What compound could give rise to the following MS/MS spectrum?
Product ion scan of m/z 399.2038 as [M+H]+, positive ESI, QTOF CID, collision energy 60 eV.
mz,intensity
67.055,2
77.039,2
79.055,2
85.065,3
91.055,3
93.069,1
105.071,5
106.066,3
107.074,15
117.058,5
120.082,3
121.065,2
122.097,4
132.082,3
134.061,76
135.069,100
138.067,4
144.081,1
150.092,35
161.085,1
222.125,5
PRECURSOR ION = C21H27N4O4+
FRAGMENTS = 222.125 C11H16N3O2+, 150.092 C9H12NO+, 138.067 C6H8N3O+, 134.061 C8H8NO+, 122.097 C8H12N+, 117.058 C8H7N+, 107.074 C7H9N+, 105.071 C8H9+
FORMULA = C21H26N4O4
SMILES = COc1ccc(C)cc1N1CC(C(=O)Nc2cnn(CC3CCCO3)c2)CC1=O
